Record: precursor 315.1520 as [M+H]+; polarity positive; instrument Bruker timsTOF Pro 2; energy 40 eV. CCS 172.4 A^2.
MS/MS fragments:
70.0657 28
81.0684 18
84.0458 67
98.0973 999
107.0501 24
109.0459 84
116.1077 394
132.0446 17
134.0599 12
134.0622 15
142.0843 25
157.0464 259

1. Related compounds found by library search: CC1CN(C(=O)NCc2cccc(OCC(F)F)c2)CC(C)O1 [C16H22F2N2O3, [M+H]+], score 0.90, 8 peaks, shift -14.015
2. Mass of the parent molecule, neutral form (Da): 314.1442
3. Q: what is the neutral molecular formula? C15H20F2N2O3
4. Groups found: urea; benzene ring; morpholine
5. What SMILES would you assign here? CC1CN(C(=O)NCc2cccc(OC(F)F)c2)CC(C)O1
